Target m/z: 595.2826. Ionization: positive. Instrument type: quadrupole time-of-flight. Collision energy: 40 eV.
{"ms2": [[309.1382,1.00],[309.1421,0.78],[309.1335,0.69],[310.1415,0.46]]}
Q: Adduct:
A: [2M+Na]+
Q: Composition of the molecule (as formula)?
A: C17H19FN2O
